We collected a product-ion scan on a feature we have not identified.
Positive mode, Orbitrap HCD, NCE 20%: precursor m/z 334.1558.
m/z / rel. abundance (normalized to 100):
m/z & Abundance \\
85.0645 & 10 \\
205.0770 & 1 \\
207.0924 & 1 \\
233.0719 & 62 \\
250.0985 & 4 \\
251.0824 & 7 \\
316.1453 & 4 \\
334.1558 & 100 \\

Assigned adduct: [M+H]+. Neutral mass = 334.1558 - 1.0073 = 333.1485 Da.
Elemental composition C17H20FN3O3 (-1.0 ppm, RDBE 9), picked from 25 formulas within 5 ppm.
The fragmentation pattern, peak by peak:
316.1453 C17H19FN3O2+, loss of water (H2O)
250.0985 C12H13FN3O2+, loss of C5H8O
233.0719 C12H10FN2O2+, loss of C5H11NO
85.0645 C5H9O+, loss of C12H12FN3O2
For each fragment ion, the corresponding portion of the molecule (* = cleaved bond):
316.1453 *CCCC(*)CNC(=O)c1nn(-c2ccc(F)cc2)cc1OCC
250.0985 *NC(=O)c1nn(-c2ccc(F)cc2)cc1OCC
233.0719 *C(=O)c1nn(-c2ccc(F)cc2)cc1OCC
85.0645 *CC1CCCO1
The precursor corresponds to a C17H20FN3O3 species with structure CCOc1cn(-c2ccc(F)cc2)nc1C(=O)NCC1CCCO1.
